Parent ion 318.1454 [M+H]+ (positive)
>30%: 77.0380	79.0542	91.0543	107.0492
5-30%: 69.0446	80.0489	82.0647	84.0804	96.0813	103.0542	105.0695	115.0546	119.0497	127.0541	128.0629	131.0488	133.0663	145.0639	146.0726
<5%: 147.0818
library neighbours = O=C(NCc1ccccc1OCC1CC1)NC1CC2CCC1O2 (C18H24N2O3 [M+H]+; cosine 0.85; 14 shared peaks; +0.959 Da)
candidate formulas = C16H19N3O4 (+1.8 ppm), C15H24ClNO4 (-4.0 ppm), C11H25F2N3OS2 (-8.2 ppm); 41 CHNOPSFCl formulas within 10 ppm
formula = C16H19N3O4
diagnostic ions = 77.0380 = phenyl
groups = amide; benzene ring; pyrrolidine
smiles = Cc1nn(CC(=O)N2CCC(COc3ccccc3)C2)c(=O)o1
name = 5-methyl-3-{2-oxo-2-[3-(phenoxymethyl)pyrrolidin-1-yl]ethyl}-2,3-dihydro-1,3,4-oxadiazol-2-one
instrument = Bruker timsTOF Pro 2
collision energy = 60 eV
ccs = 170.2
